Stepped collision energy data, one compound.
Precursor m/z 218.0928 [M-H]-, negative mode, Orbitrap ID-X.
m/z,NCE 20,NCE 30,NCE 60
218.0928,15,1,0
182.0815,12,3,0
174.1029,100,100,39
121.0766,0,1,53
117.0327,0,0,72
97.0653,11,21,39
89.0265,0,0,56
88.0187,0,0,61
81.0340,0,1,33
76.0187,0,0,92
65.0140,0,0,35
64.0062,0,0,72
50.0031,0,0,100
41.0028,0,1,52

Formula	C11H13N3O2
Smiles	CCC(C)n1ncc2cc(C(=O)O)cnc21
